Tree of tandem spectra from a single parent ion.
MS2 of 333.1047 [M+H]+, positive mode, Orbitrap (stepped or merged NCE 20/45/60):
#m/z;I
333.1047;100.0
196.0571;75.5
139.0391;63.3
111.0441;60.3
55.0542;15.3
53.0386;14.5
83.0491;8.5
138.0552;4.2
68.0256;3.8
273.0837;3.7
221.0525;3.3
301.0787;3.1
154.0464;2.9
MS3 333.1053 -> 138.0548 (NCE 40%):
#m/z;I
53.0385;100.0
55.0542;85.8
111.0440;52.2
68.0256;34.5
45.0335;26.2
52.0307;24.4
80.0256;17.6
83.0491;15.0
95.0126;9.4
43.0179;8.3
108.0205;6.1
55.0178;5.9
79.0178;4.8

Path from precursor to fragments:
C17H15F2N2O3+ -(C10H7F2NO)-> C7H8NO2+
1. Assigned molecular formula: C17H14F2N2O3
2. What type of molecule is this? Haloquinolines
3. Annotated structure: COCc1ccc(C(=O)Nc2cc(C)nc3c(F)cc(F)cc23)o1
4. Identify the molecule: N-(6,8-difluoro-2-methylquinolin-4-yl)-5-(methoxymethyl)furan-2-carboxamide
